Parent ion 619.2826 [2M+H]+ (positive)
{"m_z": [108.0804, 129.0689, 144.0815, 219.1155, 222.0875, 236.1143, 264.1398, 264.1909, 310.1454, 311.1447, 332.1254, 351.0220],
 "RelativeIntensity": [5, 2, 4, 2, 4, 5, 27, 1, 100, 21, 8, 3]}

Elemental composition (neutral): C19H19NO3
Assign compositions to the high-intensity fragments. 310.1454 C19H20NO3+, 264.1398 C18H18NO+, 108.0804 C7H10N+
SMILES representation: O=C(O)Cc1cccc(NC(=O)Cc2cccc(C3CC3)c2)c1
MS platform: Bruker timsTOF Pro 2
CE: stepped 20/40/60 eV
CCS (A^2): 247.7
